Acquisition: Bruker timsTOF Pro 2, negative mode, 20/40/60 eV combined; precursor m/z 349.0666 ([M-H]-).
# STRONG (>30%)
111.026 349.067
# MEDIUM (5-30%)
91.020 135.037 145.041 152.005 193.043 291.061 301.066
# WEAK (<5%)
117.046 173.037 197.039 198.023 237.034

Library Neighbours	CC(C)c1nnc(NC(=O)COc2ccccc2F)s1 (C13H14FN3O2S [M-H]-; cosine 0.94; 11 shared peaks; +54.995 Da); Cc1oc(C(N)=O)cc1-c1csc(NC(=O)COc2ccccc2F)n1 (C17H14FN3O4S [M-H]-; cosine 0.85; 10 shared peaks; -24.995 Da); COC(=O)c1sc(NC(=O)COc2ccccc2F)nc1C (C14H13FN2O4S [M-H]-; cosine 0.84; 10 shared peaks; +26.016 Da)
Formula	C16H15FN2O4S
Precursor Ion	C16H14FN2O4S-
Rdbe	10
Smiles	C=CCOC(=O)c1sc(NC(=O)COc2ccccc2F)nc1C
